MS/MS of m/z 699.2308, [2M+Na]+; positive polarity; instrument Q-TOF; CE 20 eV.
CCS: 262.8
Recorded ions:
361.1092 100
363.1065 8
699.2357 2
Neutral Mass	338.1201
Formula	C18H18N4OS
